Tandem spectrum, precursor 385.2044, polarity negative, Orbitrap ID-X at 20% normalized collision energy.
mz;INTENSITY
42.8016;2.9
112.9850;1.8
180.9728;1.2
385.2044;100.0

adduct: [M-H]-
formula: C21H27FN4O2
